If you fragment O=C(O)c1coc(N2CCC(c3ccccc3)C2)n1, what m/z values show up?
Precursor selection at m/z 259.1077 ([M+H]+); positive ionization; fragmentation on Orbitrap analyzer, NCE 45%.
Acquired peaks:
m/z                       Relative intensity [%]
---------------------------------------------------
259.1076                  9
213.1023                  6
185.1073                  36
184.0995                  5
168.0808                  3
158.0963                  5
157.0759                  7
156.0807                  10
143.0729                  3
141.0294                  24
131.0854                  100
130.0651                  12
129.0698                  9
117.0698                  10
91.0541                   33
67.0290                   12
